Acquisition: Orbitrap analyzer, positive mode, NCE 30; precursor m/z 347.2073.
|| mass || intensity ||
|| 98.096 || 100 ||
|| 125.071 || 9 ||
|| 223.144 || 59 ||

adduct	[M+H]+
formula	C18H26N4O3
groups	amide, lactam, piperidine, pyrimidine
smiles	Cc1ncnc(OCC2CCN(C(=O)C3CCC(=O)NC3)CC2)c1C
